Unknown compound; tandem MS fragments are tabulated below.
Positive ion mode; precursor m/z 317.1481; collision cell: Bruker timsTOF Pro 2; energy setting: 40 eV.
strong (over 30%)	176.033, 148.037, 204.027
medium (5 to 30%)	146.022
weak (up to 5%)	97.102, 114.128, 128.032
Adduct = [M+H]+
Formula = C15H19F3N2O2
Smiles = CC1CCCCC1NC(=O)Cn1cccc(C(F)(F)F)c1=O
